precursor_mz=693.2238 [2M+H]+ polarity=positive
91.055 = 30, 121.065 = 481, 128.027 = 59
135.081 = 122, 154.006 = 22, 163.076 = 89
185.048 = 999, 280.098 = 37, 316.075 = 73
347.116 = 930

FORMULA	C18H19ClN2O3
DIAGNOSTIC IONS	91.055 = benzyl/tropylium
SMILES	CNC(=O)c1ccc(Cl)c(NC(=O)CCc2ccccc2OC)c1
INSTRUMENT	Bruker timsTOF Pro 2
COLLISION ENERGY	20/40/60 eV combined
CCS	243.2
